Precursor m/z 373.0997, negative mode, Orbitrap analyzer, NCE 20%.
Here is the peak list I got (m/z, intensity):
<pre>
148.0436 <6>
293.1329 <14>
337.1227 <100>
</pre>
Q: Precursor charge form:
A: [M+Cl]-
Q: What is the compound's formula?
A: C16H22N2O4S
Q: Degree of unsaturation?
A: 7
Q: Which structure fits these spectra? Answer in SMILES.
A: O=C(O)C1CCCN(S(=O)(=O)N(Cc2ccccc2)C2CC2)C1
